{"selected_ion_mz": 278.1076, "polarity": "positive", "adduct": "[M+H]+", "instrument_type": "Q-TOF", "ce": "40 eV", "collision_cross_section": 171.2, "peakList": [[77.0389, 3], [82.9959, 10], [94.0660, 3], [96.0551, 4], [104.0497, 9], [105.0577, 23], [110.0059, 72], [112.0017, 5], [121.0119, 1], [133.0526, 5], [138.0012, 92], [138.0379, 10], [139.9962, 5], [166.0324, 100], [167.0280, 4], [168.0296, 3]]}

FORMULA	C12H15N5OS
RDBE	8
SMILES	CCSc1ccc(C(=O)NCCc2nnc[nH]2)cn1
NAME	6-(ethylsulfanyl)-N-[2-(4H-1,2,4-triazol-3-yl)ethyl]pyridine-3-carboxamide
